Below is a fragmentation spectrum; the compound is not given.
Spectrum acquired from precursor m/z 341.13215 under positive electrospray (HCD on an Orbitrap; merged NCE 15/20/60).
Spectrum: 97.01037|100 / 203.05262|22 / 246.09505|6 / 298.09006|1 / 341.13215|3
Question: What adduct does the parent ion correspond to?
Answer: [M+H]+
Question: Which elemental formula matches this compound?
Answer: C19H20N2O2S
Question: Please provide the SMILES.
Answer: c1ccc(OCCNCc2ccc(OCc3cccs3)cc2)nc1
